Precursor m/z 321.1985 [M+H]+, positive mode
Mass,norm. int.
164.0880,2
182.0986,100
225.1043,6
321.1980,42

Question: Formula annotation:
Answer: C18H25FN2O2
Question: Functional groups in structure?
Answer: urea, benzene ring, morpholine, aryl fluoride
Question: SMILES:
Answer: C(NC(=O)N1CCOC(c2cccc(F)c2)C1)C1(CC)CCC1
Question: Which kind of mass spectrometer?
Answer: Bruker timsTOF Pro 2
Question: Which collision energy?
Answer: 20 eV
